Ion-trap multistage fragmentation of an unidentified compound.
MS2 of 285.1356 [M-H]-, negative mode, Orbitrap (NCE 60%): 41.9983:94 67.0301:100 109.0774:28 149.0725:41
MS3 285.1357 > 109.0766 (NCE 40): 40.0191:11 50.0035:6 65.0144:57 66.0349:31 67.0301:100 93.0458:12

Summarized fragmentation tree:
C15H17N4O2- -(C9H8N2O2)-> C6H9N2-
FORMULA: C15H18N4O2
SMILES: Cc1ccc(C(N)=O)cc1NC(=O)c1cnn(C(C)C)c1
